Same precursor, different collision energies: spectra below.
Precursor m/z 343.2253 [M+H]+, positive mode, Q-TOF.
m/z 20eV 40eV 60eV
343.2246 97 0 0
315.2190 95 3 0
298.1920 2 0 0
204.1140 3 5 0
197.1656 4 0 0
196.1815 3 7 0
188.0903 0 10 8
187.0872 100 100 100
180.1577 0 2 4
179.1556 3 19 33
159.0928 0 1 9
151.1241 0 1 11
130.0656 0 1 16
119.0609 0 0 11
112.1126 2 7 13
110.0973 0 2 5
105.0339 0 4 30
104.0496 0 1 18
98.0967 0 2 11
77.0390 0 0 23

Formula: C18H26N6O
Smiles: CC1CCCN(C(=O)CCCn2nnc(-c3ccccc3)n2)C1CN
